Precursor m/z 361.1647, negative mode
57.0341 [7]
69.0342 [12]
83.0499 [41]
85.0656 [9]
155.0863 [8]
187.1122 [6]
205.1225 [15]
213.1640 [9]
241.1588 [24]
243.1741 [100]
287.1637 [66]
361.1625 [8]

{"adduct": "[M-H]-", "formula": "C20H26O6", "fragments": "287.1637 C18H23O3-; 243.1741 C17H23O-; 241.1588 C17H21O-; 205.1225 C13H17O2-; 83.0499 C5H7O-", "smiles": "C1=C2C(=O)OCC23CCC(C)C(C)(CCC2=CC(O)OC2=O)C3CC1O", "instrument": "Orbitrap ID-X", "collision_energy": "NCE 45%"}
